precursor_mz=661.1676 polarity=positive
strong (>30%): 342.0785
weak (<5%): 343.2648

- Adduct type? [2M+Na]+
- Write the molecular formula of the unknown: C16H15ClFN3O
- MS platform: Bruker timsTOF Pro 2
- Energy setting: 60 eV
- CCS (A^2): 253.7
